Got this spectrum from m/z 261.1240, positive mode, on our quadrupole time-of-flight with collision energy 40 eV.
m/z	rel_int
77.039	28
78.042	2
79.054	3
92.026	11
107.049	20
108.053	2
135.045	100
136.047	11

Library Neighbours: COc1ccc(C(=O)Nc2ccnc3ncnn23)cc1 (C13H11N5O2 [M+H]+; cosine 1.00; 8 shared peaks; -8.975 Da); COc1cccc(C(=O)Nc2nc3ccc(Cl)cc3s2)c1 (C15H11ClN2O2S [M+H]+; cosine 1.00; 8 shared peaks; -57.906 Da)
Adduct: [M+H]+
Candidate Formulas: C7H16N8OS (-0.2 ppm), C14H16N2O3 (+2.4 ppm), C9H17ClN6O (+5.7 ppm); 18 CHNOPSFCl formulas within 10 ppm
Formula: C14H16N2O3
Diagnostic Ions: 135.045 = methylenedioxybenzyl or methoxybenzoyl; 77.039 = phenyl
Smiles: COc1ccc(C(=O)N(C)Cc2cc(C)on2)cc1
Name: 4-methoxy-N-methyl-N-[(5-methyl-1,2-oxazol-3-yl)methyl]benzamide
